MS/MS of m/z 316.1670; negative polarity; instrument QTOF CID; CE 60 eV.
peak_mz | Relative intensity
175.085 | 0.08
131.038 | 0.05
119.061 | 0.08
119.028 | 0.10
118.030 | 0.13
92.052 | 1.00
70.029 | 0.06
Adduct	[M-H]-
Formula	C17H23N3O3
Groups	amide, tertiary amine, benzene ring, morpholine
Smiles	O=C(CN1CCOC(C)C1)Nc1cccc(C(=O)NC2CC2)c1
